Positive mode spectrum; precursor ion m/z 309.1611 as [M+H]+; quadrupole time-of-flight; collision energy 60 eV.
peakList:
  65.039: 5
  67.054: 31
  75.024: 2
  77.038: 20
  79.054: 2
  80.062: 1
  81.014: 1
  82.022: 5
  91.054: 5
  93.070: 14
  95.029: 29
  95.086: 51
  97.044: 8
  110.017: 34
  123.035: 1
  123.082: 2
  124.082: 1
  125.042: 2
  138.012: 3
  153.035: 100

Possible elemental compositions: C16H21FN2O3 (+0.7 ppm), C17H25O3P (-1.0 ppm), C18H25ClO2 (-1.6 ppm); 26 CHNOPSFCl formulas within 10 ppm. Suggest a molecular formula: C16H21FN2O3. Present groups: amide; methoxy; benzene ring; aryl fluoride. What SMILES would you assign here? COc1ccc(C(=O)NC2CCCCCC2C(N)=O)c(F)c1.
